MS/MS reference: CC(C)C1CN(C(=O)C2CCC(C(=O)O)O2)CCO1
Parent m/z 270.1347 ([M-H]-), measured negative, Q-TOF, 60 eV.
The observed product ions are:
82.030(29) <C4H4NO->, 93.034(87) <C6H5O->, 97.029(56) <C5H5O2->, 115.039(1000) <C5H7O3->
